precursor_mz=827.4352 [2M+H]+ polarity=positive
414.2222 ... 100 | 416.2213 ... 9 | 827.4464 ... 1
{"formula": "C23H31N3O2S", "instrument": "Bruker timsTOF Pro 2", "collision_energy": "20 eV", "ccs": "287.0"}
